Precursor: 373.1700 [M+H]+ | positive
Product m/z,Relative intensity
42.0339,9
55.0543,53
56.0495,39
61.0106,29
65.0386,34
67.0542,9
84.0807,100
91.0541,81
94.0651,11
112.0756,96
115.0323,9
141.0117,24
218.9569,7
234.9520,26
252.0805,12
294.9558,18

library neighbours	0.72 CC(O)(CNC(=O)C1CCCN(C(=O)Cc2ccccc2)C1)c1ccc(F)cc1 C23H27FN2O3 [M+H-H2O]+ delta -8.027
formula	C19H24N4O2S
smiles	Cc1csc(NC(=O)C2CCN(C(=O)N(C)Cc3ccccc3)CC2)n1
name	H3B-120
instrument	Orbitrap ID-X, MSn scans merged into one pseudo-MS2
collision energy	merged NCE 20/30/40/60
